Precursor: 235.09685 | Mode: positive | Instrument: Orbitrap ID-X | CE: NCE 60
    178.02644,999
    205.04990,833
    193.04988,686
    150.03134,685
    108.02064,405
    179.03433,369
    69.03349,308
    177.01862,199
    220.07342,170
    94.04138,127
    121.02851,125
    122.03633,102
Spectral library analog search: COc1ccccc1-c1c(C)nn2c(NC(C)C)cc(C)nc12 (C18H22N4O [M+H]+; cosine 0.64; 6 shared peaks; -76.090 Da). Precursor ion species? [M+H]+. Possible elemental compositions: C6H14N6O2S (-1.4 ppm), C13H14O4 (+1.6 ppm), C11H16F2OS (+2.5 ppm), C10H15FO5 (-3.3 ppm), C14H10N4 (-4.2 ppm). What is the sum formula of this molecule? C13H14O4. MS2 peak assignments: 205.04990 C11H9O4+; 193.04988 C10H9O4+; 178.02644 C9H6O4+. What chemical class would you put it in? Organoheterocyclic compounds > Benzopyrans > 1-benzopyrans. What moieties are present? ketone, methoxy, benzene ring. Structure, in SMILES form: COc1cc2c(c3c1C(=O)CC(C)O3)CCO2. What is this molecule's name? Antibiotic LL-D253gamma.
